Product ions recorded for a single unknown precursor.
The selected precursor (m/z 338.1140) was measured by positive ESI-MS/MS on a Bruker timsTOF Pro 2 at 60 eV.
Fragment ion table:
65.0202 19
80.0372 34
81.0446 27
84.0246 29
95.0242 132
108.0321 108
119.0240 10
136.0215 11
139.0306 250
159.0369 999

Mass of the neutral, [M+H]+ basis: 338.1140 - 1.0073 = 337.1067 Da
Of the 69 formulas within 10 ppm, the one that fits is C16H17F2N3OS (+2.0 ppm, RDBE 9).
Given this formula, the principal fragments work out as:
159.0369 C6H5F2N2O+, loss of C10H13NS
139.0306 C6H4FN2O+, loss of C10H14FNS
108.0321 C5H4N2O+, loss of C11H14F2NS
95.0242 C4H3N2O+, loss of C12H15F2NS
80.0372 C4H4N2+, loss of C12H14F2NOS
Fragmentation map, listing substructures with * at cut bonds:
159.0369 *C(=O)c1ccn(CC(F)F)n1
108.0321 *Cn1ccc(C(*)=O)n1
95.0242 *C(=O)c1ccn(*)n1
80.0372 *Cn1ccc(*)n1
The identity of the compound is CC1(C)CN(C(=O)c2ccn(CC(F)F)n2)c2ccccc2S1, formula C16H17F2N3OS.
